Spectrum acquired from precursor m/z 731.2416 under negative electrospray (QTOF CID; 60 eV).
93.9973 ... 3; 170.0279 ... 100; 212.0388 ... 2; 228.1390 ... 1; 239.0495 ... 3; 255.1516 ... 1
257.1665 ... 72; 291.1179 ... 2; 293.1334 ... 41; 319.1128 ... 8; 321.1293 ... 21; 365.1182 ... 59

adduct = [2M-H]-
formula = C17H22N2O5S
smiles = O=C(c1ccc(S(=O)(=O)NC)cc1)N1C(C(=O)O)CC2CCCCC21
